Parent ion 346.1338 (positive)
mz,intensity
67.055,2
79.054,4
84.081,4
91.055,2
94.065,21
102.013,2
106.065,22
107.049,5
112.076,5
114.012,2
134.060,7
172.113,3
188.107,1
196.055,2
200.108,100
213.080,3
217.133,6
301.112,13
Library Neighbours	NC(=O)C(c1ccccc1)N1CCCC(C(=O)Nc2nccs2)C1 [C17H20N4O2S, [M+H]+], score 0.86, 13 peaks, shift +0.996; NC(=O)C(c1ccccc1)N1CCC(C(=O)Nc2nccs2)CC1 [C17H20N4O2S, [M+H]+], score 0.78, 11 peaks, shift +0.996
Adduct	[M+H]+
Formula	C16H19N5O2S
Precursor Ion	C16H20N5O2S+
Neutral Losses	CH3NO (formamide (or NH3 + CO)) to 301.112
Smiles	NC(=O)C(c1ccccc1)N1CCCC(C(=O)Nc2nncs2)C1
Instrument	Bruker timsTOF Pro 2
Collision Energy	40 eV
Ccs	177.4
